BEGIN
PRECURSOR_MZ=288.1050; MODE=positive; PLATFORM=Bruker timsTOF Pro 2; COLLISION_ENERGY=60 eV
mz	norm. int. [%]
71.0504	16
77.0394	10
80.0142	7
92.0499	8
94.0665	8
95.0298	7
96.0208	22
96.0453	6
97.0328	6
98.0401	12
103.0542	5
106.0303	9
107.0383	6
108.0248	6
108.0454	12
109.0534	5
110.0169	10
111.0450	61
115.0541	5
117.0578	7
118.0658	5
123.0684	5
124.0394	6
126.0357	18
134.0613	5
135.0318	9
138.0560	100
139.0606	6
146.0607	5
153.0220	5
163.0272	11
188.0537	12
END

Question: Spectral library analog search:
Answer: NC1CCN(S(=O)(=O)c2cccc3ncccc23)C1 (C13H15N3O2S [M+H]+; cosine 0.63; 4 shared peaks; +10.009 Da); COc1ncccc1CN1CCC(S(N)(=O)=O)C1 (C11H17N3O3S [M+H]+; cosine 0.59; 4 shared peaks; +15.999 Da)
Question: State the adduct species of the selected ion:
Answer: [M+H]+
Question: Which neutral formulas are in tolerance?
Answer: C16H17NO2S (-1.0 ppm), C13H15F2NO4 (+2.8 ppm), C11H17F4NOS (+3.6 ppm), C9H14FN7OS (+4.4 ppm), C7H16F2N5O3P (+6.4 ppm); 33 CHNOPSFCl formulas within 10 ppm
Question: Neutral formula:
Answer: C13H15F2NO4
Question: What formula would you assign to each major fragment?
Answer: 188.0537 C8H8F2NO2+, 135.0318 C7H5NO2+, 96.0208 C5H4O2+, 92.0499 C6H6N+, 71.0504 C4H7O+
Question: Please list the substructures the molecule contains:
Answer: amide, methoxy, benzene ring
Question: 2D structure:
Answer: O(C)c1ccc(NC(=O)C2CCCO2)cc1OC(F)F
